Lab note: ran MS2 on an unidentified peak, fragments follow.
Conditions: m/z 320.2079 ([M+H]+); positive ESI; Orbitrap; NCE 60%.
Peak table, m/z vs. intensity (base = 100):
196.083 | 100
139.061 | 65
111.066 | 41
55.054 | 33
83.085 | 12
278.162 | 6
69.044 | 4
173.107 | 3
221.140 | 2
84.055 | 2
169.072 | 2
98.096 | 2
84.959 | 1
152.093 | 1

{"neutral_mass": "319.2008", "precursor_ion": "C16H26N5O2+", "fragments": "278.162 C13H20N5O2+; 196.083 C7H10N5O2+; 83.085 C6H11+; 55.054 C4H7+", "neutral_losses": "C3H6 (propene) to 278.162", "formula": "C16H25N5O2", "rdbe": "7", "groups": "aniline nitrogen; imidazole; pyrimidine", "smiles": "CC(C)n1c(NC2CCCCC2)nc2c1c(=O)n(C)c(=O)n2C"}
